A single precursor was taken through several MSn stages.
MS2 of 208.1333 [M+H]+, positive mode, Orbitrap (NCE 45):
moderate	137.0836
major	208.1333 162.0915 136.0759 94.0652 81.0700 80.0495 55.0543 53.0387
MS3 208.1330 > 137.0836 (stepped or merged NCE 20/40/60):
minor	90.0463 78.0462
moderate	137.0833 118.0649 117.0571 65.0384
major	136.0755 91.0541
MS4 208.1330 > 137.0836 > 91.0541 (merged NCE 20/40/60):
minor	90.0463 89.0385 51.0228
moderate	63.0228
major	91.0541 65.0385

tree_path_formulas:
C12H18NO2+ -(C4H7O)-> C8H11NO+ -(CH4NO)-> C7H7+
1. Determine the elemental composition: C12H17NO2
2. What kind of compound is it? Pyridines and derivatives / Hydropyridines
3. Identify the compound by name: Ciclopirox
4. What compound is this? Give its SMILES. Cc1cc(C2CCCCC2)n(O)c(=O)c1
